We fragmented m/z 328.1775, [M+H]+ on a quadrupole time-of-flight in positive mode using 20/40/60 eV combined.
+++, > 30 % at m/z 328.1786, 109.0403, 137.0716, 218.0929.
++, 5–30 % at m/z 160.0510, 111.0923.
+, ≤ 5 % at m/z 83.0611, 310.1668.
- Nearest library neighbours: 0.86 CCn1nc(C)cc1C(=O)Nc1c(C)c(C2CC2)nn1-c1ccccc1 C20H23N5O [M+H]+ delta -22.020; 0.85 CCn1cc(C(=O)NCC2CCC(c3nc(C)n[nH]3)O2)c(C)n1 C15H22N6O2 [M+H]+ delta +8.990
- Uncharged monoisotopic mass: 327.1695
- Chemical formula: C17H21N5O2
- Which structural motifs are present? amide, methoxy, benzene ring, imidazole, pyrazole
- SMILES: CCn1nc(C)cc1C(=O)Nc1nc2ccccc2n1CCOC
